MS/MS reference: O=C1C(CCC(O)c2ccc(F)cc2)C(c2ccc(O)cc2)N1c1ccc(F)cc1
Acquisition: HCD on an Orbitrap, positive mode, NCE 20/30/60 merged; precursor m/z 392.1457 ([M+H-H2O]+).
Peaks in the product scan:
large [>30%]: m/z 135.0604	133.0647	105.0697
medium [5-30%]: m/z 392.1473	272.0661	201.0714	161.0599	150.0273	115.0540	107.0491	55.0176
